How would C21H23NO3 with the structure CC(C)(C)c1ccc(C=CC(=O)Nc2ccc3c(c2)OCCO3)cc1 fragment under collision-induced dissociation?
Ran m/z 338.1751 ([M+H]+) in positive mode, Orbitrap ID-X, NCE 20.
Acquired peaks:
Small (below 5%): m/z 282.1129 / 204.0659 / 131.0492 / 57.0699
Medium (5-30%): m/z 187.1120 / 161.1326 / 152.0707
Large (above 30% of base peak): m/z 338.1750
